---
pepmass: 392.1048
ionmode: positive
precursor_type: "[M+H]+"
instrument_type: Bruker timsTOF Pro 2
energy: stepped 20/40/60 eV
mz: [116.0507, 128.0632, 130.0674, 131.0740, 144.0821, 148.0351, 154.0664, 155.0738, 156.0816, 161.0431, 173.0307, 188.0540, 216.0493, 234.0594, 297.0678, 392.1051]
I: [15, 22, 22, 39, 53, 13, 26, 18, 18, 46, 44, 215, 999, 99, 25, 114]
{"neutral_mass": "391.0966", "precursor_ion": "C19H17F3N3OS+", "formula": "C19H16F3N3OS", "rdbe": "12", "groups": "amide; benzene ring; pyridine; thiazole; trifluoromethyl", "name": "2-(2,4-dimethylphenyl)-N-(pyridin-2-yl)-N-(2,2,2-trifluoroethyl)-1,3-thiazole-4-carboxamide", "smiles": "c1cc(C)cc(C)c1-c1nc(C(=O)N(CC(F)(F)F)c2ccccn2)cs1"}
